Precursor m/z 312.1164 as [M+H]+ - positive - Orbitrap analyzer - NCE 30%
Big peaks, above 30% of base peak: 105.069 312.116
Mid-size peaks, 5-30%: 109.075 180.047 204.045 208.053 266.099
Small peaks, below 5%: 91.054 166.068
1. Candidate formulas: C17H17N3OS (-0.4 ppm), C9H19ClFN7S (-1.3 ppm), C9H21N5O3S2 (+1.7 ppm), C12H17F4N3S (+3.8 ppm); 18 CHNOPSFCl formulas within 5 ppm
2. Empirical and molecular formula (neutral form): C17H17N3OS
3. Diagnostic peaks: 91.054 = benzyl/tropylium
4. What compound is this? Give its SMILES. O=c1c2c3c(sc2nnn1CCc1ccccc1)CCCC3
